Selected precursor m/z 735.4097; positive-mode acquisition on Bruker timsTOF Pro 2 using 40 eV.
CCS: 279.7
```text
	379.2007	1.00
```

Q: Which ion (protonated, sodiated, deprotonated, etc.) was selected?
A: [2M+Na]+
Q: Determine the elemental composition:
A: C21H28N2O3
